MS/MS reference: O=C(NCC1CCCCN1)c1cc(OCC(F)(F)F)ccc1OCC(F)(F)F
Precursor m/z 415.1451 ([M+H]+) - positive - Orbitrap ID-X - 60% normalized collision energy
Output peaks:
HIGH (above 30% of base peak) | 44.0493 [C2H6N+]; 79.0539 [C6H7+]; 81.0695 [C6H9+]; 98.0961 [C6H12N+]; 209.0217; 232.0963 [C13H14NO3+]; 236.0289; 301.0294 [C11H7F6O3+]
MID (5-30%) | 55.0541 [C4H7+]; 56.0493 [C3H6N+]; 82.0648 [C5H8N+]; 84.0805 [C5H10N+]; 218.0188 [C9H5F3O3+]; 225.0338; 237.0166; 253.0282 [C10H6F5O2+]; 281.0237 [C11H6F5O3+]
